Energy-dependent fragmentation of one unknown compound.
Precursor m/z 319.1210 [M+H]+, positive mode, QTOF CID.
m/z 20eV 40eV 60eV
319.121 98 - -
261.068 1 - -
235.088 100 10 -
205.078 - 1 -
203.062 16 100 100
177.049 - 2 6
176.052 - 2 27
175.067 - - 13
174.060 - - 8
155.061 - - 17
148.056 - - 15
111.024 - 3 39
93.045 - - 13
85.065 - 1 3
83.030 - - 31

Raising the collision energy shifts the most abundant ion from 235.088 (C12H12FN2O2+) to 203.062 (C11H8FN2O+).
Q: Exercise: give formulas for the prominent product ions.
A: 235.088 C12H12FN2O2+, 203.062 C11H8FN2O+, 176.052 C10H7FNO+, 175.067 C10H8FN2+, 93.045 C5H5N2+
Q: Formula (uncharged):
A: C15H15FN4O3
Q: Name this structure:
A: 5-fluoro-2-[(2R,4S)-4-methoxy-2-(3-methyl-1,2,4-oxadiazol-5-yl)pyrrolidin-1-yl]-1,3-benzoxazole
Q: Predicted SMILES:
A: COC1CC(c2nc(C)no2)N(c2nc3cc(F)ccc3o2)C1
